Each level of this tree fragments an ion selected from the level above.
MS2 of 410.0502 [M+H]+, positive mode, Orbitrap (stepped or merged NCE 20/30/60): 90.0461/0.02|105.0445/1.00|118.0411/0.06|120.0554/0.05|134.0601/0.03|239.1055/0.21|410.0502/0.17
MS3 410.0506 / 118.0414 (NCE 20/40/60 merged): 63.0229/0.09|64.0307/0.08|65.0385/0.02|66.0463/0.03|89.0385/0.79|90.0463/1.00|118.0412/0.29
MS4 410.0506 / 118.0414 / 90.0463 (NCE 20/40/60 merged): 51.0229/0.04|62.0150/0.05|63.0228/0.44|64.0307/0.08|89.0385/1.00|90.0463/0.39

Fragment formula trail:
C20H17BrN3O2+, minus C12H11BrN3O gives C8H6O+, minus CO gives C7H6+
Formula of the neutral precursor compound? C20H16BrN3O2. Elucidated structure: O=C(NN=Cc1ccncc1)c1ccc(COc2ccccc2Br)cc1.
